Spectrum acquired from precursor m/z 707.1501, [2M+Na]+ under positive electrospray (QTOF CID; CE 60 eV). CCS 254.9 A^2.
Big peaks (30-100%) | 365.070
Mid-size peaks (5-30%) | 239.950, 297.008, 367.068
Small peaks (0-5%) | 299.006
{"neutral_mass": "342.0805", "formula": "C15H19ClN2O3S"}
